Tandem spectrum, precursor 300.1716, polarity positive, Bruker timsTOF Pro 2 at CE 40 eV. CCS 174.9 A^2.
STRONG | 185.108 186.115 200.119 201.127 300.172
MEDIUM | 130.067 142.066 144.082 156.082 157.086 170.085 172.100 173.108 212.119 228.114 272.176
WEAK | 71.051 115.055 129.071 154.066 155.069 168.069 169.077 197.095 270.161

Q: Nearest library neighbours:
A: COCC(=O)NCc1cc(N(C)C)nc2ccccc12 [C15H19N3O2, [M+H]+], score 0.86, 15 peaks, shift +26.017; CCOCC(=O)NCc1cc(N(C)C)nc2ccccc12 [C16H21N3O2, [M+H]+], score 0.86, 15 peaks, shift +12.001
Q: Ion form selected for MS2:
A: [M+H]+
Q: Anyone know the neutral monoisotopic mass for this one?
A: 299.1634
Q: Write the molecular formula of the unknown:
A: C17H21N3O2
Q: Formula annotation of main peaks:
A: 200.119 C12H14N3+; 186.115 C12H14N2+; 185.108 C12H13N2+; 173.108 C11H13N2+; 156.082 C11H10N+
Q: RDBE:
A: 9
Q: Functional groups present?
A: amide, benzene ring, pyridine
Q: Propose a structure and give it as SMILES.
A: CN(C)c1cc(CNC(=O)C2CCCO2)c2ccccc2n1
